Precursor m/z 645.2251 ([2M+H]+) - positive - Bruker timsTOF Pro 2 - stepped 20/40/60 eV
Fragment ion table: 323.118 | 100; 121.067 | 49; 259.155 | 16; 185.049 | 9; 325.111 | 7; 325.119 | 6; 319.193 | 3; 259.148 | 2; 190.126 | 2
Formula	C14H18N4O3S
Fragments	185.049 C6H9N4OS+
Smiles	COc1cccc(CS(=O)(=O)NC2CCCn3ncnc32)c1
